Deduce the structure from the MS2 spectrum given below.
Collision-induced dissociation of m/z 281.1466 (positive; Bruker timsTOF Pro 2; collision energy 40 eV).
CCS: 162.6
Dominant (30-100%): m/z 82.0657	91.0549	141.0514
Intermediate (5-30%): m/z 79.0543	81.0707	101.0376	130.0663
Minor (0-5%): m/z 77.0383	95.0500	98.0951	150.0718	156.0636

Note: [M+H-CH3OH]+ assumed; M = 281.1466 + 31.0189 = 312.1655 Da.
formula_candidates=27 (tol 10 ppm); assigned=C16H22F2N2O2; error=+1.9 ppm; rdbe=6
Sub-formulas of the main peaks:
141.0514 C8H7F2+, loss of C7H12N2O
101.0376 C8H5+, loss of C7H14F2N2O
82.0657 C5H8N+, loss of C10H11F2NO
81.0707 C6H9+, loss of C9H10F2N2O
79.0543 C6H7+, loss of C9H12F2N2O
Structural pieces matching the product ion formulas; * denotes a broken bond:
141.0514 *C(c1ccccc1)C(F)F
79.0543 *c1ccccc1
Taken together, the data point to COC1(C)CCN(C(=O)NC(c2ccccc2)C(F)F)CC1 (C16H22F2N2O2).
